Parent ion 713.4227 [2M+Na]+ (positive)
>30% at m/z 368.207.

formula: C18H27N5O2
precursor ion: C36H54N10NaO4+
instrument: Bruker timsTOF Pro 2
collision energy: 60 eV
ccs: 271.9
